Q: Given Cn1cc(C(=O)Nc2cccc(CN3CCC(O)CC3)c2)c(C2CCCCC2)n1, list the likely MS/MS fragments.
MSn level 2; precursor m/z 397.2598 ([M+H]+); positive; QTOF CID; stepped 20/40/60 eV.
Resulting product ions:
* 95.0610[11] <C5H7N2+>
* 123.0559[15] <C6H7N2O+>
* 130.0656[7] <C9H8N+>
* 132.0450[13] <C8H6NO+>
* 133.0767[14] <C8H9N2+>
* 145.0767[5] <C9H9N2+>
* 147.0919[4] <C9H11N2+>
* 161.1078[22] <C10H13N2+>
* 171.0921[42] <C11H11N2+>
* 173.1080[5] <C11H13N2+>
* 189.1027[64] <C11H13N2O+>
* 191.1185[5] <C11H15N2O+>
* 214.0978[8] <C12H12N3O+>
* 296.1766[13] <C18H22N3O+>
* 379.2503[18] <C23H31N4O+>
* 397.2606[100] <C23H33N4O2+>
CCS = 209.4
